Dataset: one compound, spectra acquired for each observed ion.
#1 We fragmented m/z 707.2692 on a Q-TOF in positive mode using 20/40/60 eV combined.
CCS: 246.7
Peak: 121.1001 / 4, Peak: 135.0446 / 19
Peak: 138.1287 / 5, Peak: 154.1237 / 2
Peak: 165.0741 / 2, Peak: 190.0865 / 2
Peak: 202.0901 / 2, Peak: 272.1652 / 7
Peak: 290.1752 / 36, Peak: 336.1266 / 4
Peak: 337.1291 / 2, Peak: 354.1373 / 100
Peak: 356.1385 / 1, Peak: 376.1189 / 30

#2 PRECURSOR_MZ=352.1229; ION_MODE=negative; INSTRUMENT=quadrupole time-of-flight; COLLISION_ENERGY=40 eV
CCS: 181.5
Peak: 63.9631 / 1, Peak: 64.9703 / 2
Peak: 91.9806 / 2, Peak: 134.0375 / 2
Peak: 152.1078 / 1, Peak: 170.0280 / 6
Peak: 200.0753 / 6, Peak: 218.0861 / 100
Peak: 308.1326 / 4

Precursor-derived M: 353.1310 from 707.2692 as [2M+H]+, 353.1302 from 352.1229 as [M-H]-.
1. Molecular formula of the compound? C17H23NO5S
2. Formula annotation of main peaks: from the [M-H]- precursor, 308.1326 C16H22NO3S-, 218.0861 C9H16NO3S-, 200.0753 C9H14NO2S-, 170.0280 C7H8NO2S-
3. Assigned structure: O=C(O)c1cccc(CS(=O)(=O)NCC2CCC3(CCCC3)O2)c1
4. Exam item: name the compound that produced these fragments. 3-{[({1-oxaspiro[4.4]nonan-2-yl}methyl)sulfamoyl]methyl}benzoic acid
